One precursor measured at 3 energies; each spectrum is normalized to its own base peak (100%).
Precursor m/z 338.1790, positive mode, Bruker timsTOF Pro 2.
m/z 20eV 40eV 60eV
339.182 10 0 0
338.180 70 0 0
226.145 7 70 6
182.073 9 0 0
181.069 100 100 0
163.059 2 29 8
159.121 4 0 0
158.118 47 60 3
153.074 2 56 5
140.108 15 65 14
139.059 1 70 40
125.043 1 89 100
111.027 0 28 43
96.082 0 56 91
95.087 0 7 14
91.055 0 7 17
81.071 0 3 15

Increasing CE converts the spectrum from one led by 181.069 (C10H13OS+) to one led by 125.043 (C7H9S+).
Question: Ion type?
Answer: [M+H]+
Question: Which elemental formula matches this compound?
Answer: C18H27NO3S
Question: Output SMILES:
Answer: C(=O)(CCCc1cc(C)sc1C)N1CCCC(CCC(=O)O)C1
